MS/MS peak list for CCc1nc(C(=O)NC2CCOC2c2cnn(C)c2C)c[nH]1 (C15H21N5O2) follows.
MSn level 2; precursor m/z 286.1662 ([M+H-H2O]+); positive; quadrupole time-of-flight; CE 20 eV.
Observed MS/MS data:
over 30%	164.118,286.163
5 to 30%	117.070,123.056,147.104,164.082
up to 5%	190.096
